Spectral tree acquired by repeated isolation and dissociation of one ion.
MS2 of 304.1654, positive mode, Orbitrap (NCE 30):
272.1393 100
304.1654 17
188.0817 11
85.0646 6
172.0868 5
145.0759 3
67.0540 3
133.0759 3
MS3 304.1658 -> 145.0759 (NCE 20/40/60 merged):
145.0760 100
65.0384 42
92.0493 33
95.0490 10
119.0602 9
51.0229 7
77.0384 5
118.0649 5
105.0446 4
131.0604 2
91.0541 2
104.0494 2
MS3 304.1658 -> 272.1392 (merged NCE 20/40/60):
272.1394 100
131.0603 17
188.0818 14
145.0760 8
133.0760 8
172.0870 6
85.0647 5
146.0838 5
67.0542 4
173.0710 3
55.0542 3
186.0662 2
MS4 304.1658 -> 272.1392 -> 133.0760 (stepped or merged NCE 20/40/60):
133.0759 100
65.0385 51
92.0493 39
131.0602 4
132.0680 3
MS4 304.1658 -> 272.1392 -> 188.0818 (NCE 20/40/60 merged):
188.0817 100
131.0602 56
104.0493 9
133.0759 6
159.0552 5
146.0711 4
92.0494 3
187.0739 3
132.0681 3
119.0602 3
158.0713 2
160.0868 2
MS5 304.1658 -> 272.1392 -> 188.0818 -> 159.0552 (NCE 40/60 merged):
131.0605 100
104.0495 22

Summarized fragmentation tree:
C16H22N3O3+ -(C7H13NO3)-> C9H9N2+
C16H22N3O3+ -(CH4O)-> C15H18N3O2+ -(C7H9NO2)-> C8H9N2+
C16H22N3O3+ -(CH4O)-> C15H18N3O2+ -(C5H8O)-> C10H10N3O+ -(CH3N)-> C9H7N2O+
Q: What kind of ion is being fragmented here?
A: [M+H]+
Q: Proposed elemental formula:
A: C16H21N3O3
Q: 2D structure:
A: COCc1nc2ccccc2n1CC(=O)NCC1CCCO1
